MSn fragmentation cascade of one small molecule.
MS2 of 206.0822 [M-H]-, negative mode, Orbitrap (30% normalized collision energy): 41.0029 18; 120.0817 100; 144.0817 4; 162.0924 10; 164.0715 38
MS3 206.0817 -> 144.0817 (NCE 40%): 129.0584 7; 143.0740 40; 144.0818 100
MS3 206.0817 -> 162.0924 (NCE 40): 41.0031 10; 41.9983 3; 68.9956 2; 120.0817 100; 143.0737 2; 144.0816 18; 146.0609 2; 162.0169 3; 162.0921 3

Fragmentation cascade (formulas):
C11H12NO3- -(CH2O3)-> C10H10N-
C11H12NO3- -(CO2)-> C10H12NO-
FORMULA	C11H13NO3
NAME	2-acetamido-3,5-dimethylbenzoic acid
SMILES	CC(=O)Nc1c(C)cc(C)cc1C(=O)O
